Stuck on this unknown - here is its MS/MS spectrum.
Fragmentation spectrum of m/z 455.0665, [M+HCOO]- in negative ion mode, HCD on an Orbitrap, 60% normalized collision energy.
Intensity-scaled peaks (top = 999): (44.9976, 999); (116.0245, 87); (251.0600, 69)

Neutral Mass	410.0683
Formula	C17H16F2N4O2S2
Groups	sulfonamide; thioether; benzene ring; pyridine; pyrrolidine; aryl fluoride
Smiles	O=S(=O)(c1cccn2c(SCc3cc(F)cc(F)c3)nnc12)N1CCCC1
Name	1-[(3-{[(3,5-DIFLUOROPHENYL)METHYL]SULFANYL}-[1,2,4]TRIAZOLO[4,3-A]PYRIDIN-8-YL)SULFONYL]PYRROLIDINE
